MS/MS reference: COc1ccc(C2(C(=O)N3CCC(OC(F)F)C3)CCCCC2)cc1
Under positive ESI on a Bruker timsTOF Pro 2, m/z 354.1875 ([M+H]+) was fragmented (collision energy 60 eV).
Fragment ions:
#MZ,RelativeIntensity (%)
77.039,5
79.055,4
81.070,6
88.020,4
91.055,7
116.051,3
121.065,100
147.081,3
